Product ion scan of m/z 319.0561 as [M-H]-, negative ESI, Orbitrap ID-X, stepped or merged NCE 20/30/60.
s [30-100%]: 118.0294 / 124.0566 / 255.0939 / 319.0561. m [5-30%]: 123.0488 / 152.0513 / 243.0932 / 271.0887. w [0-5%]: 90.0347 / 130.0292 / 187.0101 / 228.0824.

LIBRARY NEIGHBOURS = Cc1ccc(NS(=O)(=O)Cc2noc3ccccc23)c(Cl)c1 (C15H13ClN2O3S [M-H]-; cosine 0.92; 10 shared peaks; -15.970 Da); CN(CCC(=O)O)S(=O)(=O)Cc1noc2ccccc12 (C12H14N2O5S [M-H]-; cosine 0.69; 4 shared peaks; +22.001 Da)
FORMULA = C15H13FN2O3S
SMILES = Cc1ccc(NS(=O)(=O)Cc2noc3ccccc23)cc1F
